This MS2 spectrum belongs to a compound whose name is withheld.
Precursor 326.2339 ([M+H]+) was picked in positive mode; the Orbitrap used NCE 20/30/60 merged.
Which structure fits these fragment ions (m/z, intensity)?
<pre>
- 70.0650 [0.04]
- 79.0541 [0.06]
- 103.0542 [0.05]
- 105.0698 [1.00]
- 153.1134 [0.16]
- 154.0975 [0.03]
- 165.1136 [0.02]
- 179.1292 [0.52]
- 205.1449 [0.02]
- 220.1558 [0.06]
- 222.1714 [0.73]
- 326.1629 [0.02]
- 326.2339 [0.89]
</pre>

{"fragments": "222.1714 C11H20N5+, 179.1292 C9H15N4+, 153.1134 C7H13N4+, 105.0698 C8H9+, 79.0541 C6H7+", "formula": "C19H27N5", "groups": "tertiary amine; aniline nitrogen; benzene ring; piperazine; pyrimidine", "smiles": "Cc1cc(N(C)C)nc(N2CCN(C(C)c3ccccc3)CC2)n1"}
